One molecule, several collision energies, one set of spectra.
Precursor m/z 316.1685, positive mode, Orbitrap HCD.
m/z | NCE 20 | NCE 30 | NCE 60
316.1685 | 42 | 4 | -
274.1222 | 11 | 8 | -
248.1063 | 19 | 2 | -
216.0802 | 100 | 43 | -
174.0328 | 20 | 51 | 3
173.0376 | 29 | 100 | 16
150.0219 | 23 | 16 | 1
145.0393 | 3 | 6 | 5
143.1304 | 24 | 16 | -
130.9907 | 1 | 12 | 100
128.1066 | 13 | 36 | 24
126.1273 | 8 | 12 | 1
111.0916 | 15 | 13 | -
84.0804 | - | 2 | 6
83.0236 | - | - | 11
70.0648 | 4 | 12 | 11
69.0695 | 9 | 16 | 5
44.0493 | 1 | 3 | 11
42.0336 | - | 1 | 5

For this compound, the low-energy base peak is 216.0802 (C8H14N3O2S+) and the high-energy base peak is 130.9907 (C3H3N2O2S+).
Adduct: [M+H]+. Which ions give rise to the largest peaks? 274.1222 C11H20N3O3S+, 248.1063 C9H18N3O3S+, 216.0802 C8H14N3O2S+, 174.0328 C5H8N3O2S+, 173.0376 C6H9N2O2S+, 150.0219 C4H8NO3S+, 143.1304 C8H17NO+, 130.9907 C3H3N2O2S+. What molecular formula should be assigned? C14H25N3O3S. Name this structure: 2-(propan-2-yl)-4-{[1-(propan-2-yl)-1H-pyrazol-4-yl]sulfonyl}-1,4-oxazepane. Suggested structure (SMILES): CC(C)C1CN(S(=O)(=O)c2cnn(C(C)C)c2)CCCO1.
